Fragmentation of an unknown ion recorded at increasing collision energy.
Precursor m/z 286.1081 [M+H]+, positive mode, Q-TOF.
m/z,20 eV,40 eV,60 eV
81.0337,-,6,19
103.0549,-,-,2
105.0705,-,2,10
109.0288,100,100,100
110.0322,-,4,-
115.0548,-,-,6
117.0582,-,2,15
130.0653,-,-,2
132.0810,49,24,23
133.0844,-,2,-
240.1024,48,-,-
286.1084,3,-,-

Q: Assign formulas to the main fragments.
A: 240.1024 C15H14NO2+, 132.0810 C9H10N+, 117.0582 C8H7N+, 109.0288 C6H5O2+, 105.0705 C8H9+, 81.0337 C5H5O+
Q: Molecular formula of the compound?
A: C16H15NO4
Q: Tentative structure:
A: Cc1cc(C(=O)N2CCc3ccccc3C2C(=O)O)co1
Q: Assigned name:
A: 2-(5-methylfuran-3-carbonyl)-1,2,3,4-tetrahydroisoquinoline-1-carboxylic acid
